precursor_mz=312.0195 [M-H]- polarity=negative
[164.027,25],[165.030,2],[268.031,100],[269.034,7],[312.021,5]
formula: C14H13Cl2NO3
neutral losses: CO2 (carbon dioxide) to 268.031
groups: carboxylic acid, amide, benzene ring, aryl chloride
smiles: C1CN(C(=O)C2(C(=O)O)CC2)Cc2c(Cl)cc(Cl)cc21
instrument: Bruker timsTOF Pro 2
collision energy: 20/40/60 eV combined
ccs: 171.8
